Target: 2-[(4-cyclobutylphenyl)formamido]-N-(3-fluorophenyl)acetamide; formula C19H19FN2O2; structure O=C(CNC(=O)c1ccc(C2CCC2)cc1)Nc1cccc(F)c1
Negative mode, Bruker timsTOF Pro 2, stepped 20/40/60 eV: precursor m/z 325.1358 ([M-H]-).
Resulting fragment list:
| m/z | rel. int. |
|---|---|
| 90.0351 | 13 |
| 103.0555 | 3 |
| 110.0413 | 94 |
| 142.0663 | 19 |
| 186.0563 | 42 |
| 214.0875 | 48 |
| 297.1059 | 9 |
| 325.1362 | 100 |
